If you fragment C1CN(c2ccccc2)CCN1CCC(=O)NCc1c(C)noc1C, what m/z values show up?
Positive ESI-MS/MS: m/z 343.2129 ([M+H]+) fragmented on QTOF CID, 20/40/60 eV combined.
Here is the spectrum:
70.065/188  77.039/62  104.050/201  132.081/404  160.100/154
175.124/999  343.214/545
Collision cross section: 191.8
